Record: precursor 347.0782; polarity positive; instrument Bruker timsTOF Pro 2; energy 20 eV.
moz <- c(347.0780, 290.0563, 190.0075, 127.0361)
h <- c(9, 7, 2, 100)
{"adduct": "[M+H]+", "formula": "C16H12F2N4OS", "fragments": "127.0361 C7H5F2+", "smiles": "CN(Cc1ccc(F)c(F)c1)C(=O)c1csc(-c2cnccn2)n1"}
